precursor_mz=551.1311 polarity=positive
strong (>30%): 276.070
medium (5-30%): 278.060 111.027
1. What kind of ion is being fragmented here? [2M+H]+
2. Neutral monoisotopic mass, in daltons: 275.0616
3. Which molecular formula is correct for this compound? C14H13NO3S
4. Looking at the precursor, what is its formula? C28H27N2O6S2+
5. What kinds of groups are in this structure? carboxylic acid; amide; benzene ring; thiophene
6. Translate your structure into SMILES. O=C(O)c1cccc(C(=O)NCCc2ccsc2)c1
7. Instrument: Bruker timsTOF Pro 2
8. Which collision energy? 20 eV
9. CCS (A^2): 226.6
